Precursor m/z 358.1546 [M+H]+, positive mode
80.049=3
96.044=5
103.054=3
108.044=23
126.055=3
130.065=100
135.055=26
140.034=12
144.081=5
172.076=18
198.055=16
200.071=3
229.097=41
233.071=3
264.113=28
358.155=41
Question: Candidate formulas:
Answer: C14H29ClFN3S2 (-0.6 ppm), C22H19N3O2 (-1.1 ppm), C9H24ClN9O2S (+3.1 ppm), C16H25Cl2N5 (-3.9 ppm), C11H21F6N3O3 (-3.9 ppm); 35 CHNOPSFCl formulas within 5 ppm
Question: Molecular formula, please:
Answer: C22H19N3O2
Question: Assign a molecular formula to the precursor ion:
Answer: C22H20N3O2+
Question: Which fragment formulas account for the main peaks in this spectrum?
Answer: 264.113 C16H14N3O+, 229.097 C13H13N2O2+, 198.055 C12H8NO2+, 172.076 C11H10NO+, 135.055 C7H7N2O+, 130.065 C9H8N+, 108.044 C6H6NO+, 96.044 C5H6NO+
Question: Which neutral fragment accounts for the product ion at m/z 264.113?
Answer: C6H6O
Question: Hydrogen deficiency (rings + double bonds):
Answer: 15
Question: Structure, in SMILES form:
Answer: CN(Cc1cc2ccccc2[nH]1)C(=O)c1cnccc1Oc1ccccc1
Question: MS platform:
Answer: Orbitrap ID-X
Question: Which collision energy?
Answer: merged NCE 20/30/60
